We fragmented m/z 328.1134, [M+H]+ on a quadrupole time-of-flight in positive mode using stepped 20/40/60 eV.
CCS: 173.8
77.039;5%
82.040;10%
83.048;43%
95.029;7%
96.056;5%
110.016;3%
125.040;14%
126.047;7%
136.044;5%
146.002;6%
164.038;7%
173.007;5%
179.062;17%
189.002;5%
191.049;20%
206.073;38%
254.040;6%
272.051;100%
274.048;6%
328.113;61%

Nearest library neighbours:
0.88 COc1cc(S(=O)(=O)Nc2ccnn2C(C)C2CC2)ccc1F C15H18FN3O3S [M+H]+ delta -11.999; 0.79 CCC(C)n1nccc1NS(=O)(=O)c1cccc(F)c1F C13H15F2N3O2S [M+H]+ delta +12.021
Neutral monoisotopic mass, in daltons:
327.1053
Chemical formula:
C14H18FN3O3S
Annotated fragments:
272.051 C10H11FN3O3S+; 254.040 C10H9FN3O2S+; 189.002 C7H6FO3S+; 146.002 C3H4N3O2S+; 125.040 C7H6FO+; 96.056 C4H6N3+; 95.029 C6H4F+; 82.040 C3H4N3+
What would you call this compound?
4-fluoro-3-methoxy-N-[1-(2-methylpropyl)-1H-pyrazol-5-yl]benzene-1-sulfonamide
Proposed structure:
COc1cc(S(=O)(=O)Nc2ccnn2CC(C)C)ccc1F
